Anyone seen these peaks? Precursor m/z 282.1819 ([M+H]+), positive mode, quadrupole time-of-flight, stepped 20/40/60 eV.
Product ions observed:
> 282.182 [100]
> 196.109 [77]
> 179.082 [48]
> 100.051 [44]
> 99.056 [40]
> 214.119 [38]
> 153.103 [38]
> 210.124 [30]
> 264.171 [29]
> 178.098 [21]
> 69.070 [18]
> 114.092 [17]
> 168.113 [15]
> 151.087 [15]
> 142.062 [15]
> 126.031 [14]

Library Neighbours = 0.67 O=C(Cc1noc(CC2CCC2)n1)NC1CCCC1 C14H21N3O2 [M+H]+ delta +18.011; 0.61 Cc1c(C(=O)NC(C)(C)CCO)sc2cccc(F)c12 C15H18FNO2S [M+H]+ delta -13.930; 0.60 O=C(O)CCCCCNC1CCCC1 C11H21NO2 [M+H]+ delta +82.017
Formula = C14H23N3O3
Precursor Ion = C14H24N3O3+
Fragments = 264.171 C14H22N3O2+, 214.119 C9H16N3O3+, 210.124 C10H16N3O2+, 196.109 C9H14N3O2+, 179.082 C9H11N2O2+, 153.103 C8H13N2O+, 100.051 C3H6N3O+, 99.056 C4H7N2O+
Smiles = C1CCCC1NC(=O)Cc1noc(CC(O)C(C)C)n1
Name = N-cyclopentyl-2-[5-(2-hydroxy-3-methylbutyl)-1,2,4-oxadiazol-3-yl]acetamide
